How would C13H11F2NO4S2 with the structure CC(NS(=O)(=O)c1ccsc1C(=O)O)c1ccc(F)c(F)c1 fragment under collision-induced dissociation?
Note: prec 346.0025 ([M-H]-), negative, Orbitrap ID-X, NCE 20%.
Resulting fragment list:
• 99.0269 → 24,
• 146.9574 → 86,
• 154.0467 → 138 [C8H6F2N-],
• 218.0085 → 230,
• 302.0118 → 1000 [C12H10F2NO2S2-]
